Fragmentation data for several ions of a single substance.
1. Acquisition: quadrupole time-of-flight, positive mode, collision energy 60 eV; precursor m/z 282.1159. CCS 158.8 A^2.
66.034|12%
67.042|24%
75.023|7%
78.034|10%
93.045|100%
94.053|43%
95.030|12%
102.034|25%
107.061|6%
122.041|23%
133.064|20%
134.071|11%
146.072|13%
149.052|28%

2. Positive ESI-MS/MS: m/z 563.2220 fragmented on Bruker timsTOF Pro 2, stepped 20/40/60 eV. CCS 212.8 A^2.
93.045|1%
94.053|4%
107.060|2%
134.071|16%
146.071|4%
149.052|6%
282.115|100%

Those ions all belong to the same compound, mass 281.1086 from 282.1159 as [M+H]+, 281.1074 from 563.2220 as [2M+H]+.
Formula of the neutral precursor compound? C15H12FN5. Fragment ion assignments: from the [M+H]+ precursor, 149.052 C8H6FN2+, 146.072 C8H8N3+, 133.064 C7H7N3+, 122.041 C7H5FN+, 102.034 C7H4N+. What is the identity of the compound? 2-fluoro-6-[(2-{[1,2,4]triazolo[4,3-a]pyridin-3-yl}ethyl)amino]benzonitrile. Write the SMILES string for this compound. n1nc(CCNc2cccc(F)c2C#N)n2ccccc12.
